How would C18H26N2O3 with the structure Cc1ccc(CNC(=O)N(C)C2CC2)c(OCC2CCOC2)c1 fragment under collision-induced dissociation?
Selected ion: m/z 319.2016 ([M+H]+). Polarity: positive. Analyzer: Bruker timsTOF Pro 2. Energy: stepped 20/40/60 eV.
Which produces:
<moz>83.0499 91.0548 98.0607 105.0704 133.1019 135.0808 159.0809 159.1174 161.0964 172.0886 187.1123 205.1227</moz>
<abundance>25 16 19 19 11 100 23 10 54 28 97 47</abundance>
<ann>"C5H7O+" "C7H7+" "C5H8NO+" "C8H9+" "C10H13+" "C9H11O+" "C11H11O+" "C12H15+" "C11H13O+" "C12H12O+" "C13H15O+" "C13H17O2+"</ann>
CCS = 173.7
